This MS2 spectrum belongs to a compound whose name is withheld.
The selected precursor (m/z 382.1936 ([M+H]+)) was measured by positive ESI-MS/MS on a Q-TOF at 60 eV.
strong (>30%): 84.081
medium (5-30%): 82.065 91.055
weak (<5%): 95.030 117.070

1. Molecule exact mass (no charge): 381.1853
2. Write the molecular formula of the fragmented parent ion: C22H25FN3O2+
3. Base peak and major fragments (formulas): 91.055 C7H7+, 84.081 C5H10N+, 82.065 C5H8N+
4. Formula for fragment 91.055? C7H7+
5. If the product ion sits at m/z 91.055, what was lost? C15H18FN3O2
6. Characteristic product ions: 91.055 = benzyl/tropylium
7. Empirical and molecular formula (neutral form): C22H24FN3O2
8. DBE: 12
9. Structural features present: tertiary amine, benzene ring, pyrrolidine, aryl fluoride
10. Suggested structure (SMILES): c1cc(OCc2noc(CN3CCCC3CCc3ccccc3)n2)ccc1F
11. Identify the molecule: 3-[(4-fluorophenoxy)methyl]-5-{[2-(2-phenylethyl)pyrrolidin-1-yl]methyl}-1,2,4-oxadiazole
